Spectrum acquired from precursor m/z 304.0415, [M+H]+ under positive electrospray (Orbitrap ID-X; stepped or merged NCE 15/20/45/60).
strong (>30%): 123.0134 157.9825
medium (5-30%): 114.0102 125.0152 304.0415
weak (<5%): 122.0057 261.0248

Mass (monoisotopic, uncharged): 303.0345
The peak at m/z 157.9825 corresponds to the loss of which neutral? C7H6N4
Formula: C13H10ClN5S
Identify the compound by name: 3-Chloro-4-(1-phenyl-1H-tetrazol-5-ylsulfanyl)-phenylamine
Candidate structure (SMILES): c1(-n2nnnc2Sc2ccc(N)cc2Cl)ccccc1
